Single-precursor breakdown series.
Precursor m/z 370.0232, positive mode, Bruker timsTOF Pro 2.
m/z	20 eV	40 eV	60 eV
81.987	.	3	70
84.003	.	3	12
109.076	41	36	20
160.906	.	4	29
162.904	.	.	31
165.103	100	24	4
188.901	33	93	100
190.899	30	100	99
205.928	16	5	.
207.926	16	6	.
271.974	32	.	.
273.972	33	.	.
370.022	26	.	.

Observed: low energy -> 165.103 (C9H13N2O+) base peak; high energy -> 188.901 (C5H2BrOS+) base peak.
1. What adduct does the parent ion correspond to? [M+H]+
2. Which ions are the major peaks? 271.974 C10H11BrNOS+; 205.928 C5H5BrNOS+; 188.901 C5H2BrOS+; 165.103 C9H13N2O+; 160.906 C4H2BrS+; 109.076 C6H9N2+; 84.003 C4H4S+; 81.987 C4H2S+
3. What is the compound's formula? C14H16BrN3O2S
4. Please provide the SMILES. CCc1nc(C2(NC(=O)c3csc(Br)c3)CCCC2)no1
5. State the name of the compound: 5-bromo-N-[1-(5-ethyl-1,2,4-oxadiazol-3-yl)cyclopentyl]thiophene-3-carboxamide
